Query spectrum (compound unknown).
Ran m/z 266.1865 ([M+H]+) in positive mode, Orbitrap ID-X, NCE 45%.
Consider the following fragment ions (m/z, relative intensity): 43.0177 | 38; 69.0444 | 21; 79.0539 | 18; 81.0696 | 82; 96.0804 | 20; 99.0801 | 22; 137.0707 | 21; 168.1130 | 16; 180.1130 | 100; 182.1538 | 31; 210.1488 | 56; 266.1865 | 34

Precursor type [M+H]+; M(neutral) = 266.1865 - 1.0073 = 265.1792 Da.
For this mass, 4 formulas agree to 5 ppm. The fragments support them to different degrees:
C14H23N3O2 +0.7 ppm, 100%
C7H23N9S -1.8 ppm, 42%
C9H24ClN7 +4.0 ppm, 24%
Only C14H23N3O2 explains m/z 180.1130, assigning it to C9H14N3O+; C7H23N9S does not.
C14H23N3O2 accounts for the largest share of fragment intensity and is selected (+0.7 ppm, RDBE 5).
Assign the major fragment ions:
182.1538 C11H20NO+, loss of C3H4N2O
180.1130 C9H14N3O+, loss of C5H10O
99.0801 C6H11O+, loss of C8H13N3O
81.0696 C6H9+, loss of C8H15N3O2
43.0177 C2H3O+, loss of C12H21N3O
Fragments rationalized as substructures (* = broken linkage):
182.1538 *C1CCN(CC2CCCCO2)CC1
180.1130 *CN1CCC(c2nc(C)no2)CC1
99.0801 *CC1CCCCO1
Spectrum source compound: C1(CN2CCC(c3nc(C)no3)CC2)CCCCO1, C14H23N3O2.
